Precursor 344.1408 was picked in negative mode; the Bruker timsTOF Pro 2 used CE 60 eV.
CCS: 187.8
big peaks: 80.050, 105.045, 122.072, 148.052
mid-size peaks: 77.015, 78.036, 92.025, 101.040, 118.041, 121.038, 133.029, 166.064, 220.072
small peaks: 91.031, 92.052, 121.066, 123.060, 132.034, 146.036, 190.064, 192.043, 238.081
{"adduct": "[M-H]-", "neutral_mass": "345.1489", "formula": "C18H20FN3O3", "rdbe": "10", "groups": "ester; amide; benzene ring; pyrazole; aryl fluoride", "smiles": "CCOC(=O)c1[nH]nc(NC(=O)C(C)c2cccc(F)c2)c1C1CC1"}
